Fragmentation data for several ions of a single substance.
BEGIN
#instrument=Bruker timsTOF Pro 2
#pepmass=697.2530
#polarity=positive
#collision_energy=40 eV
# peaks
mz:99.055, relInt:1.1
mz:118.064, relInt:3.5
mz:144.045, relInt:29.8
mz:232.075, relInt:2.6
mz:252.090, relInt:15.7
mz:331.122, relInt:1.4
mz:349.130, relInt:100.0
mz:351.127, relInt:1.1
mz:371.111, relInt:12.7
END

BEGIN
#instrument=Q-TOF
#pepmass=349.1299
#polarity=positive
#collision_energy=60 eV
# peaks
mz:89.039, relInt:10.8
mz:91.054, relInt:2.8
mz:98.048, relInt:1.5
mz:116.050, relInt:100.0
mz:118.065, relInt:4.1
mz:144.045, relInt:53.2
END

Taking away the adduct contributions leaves 348.1229 from 697.2530 as [2M+H]+, 348.1226 from 349.1299 as [M+H]+.
Which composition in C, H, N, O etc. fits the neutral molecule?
C19H16N4O3
Major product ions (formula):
from the [2M+H]+ precursor, 349.130 C19H17N4O3+, 144.045 C9H6NO+, 118.064 C8H8N+
Report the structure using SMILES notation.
Cc1nnc(COc2ccc(NC(=O)c3ccc4cc[nH]c4c3)cc2)o1
Identify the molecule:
N-{4-[(5-methyl-1,3,4-oxadiazol-2-yl)methoxy]phenyl}-1H-indole-6-carboxamide
